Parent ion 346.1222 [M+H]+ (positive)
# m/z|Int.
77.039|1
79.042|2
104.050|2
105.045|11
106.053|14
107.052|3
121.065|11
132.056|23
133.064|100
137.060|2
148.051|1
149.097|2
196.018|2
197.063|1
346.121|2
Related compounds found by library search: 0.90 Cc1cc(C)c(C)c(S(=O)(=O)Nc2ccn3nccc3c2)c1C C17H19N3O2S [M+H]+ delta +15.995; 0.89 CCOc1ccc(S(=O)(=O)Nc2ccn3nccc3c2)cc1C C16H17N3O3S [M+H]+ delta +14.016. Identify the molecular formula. C17H19N3O3S. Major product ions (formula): 133.064 C9H9O+; 132.056 C7H6N3+; 121.065 C8H9O+. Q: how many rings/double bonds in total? 10. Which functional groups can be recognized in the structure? aniline nitrogen, sulfonamide, benzene ring, pyrazole. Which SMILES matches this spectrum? CCOc1cc(C)c(S(=O)(=O)Nc2ccc3cn[nH]c3c2)cc1C. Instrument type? Bruker timsTOF Pro 2. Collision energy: 40 eV. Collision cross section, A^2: 191.8.
